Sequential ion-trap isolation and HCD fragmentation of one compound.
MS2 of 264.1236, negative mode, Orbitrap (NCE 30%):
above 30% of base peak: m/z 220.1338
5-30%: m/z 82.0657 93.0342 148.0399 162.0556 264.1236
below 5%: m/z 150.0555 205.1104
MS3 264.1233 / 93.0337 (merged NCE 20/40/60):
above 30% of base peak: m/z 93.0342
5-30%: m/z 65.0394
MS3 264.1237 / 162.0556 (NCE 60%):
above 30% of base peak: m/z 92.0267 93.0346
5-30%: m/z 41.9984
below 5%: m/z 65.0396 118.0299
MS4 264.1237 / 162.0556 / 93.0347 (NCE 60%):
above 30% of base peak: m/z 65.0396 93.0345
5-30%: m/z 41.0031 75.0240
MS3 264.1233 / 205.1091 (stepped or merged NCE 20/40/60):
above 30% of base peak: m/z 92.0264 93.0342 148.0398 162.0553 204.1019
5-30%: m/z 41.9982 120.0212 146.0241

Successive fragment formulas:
C14H18NO4-, minus C8H13NO3 gives C6H5O-
C14H18NO4-, minus C5H10O2 gives C9H8NO2-, minus C3H3NO gives C6H5O-
Q: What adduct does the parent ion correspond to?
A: [M-H]-
Q: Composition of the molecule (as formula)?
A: C14H19NO4
Q: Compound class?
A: Carboxylic acids and derivatives / Amino acids, peptides, and analogues
Q: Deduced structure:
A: CC(C)CC(NC(=O)c1ccc(OC)cc1)C(=O)O
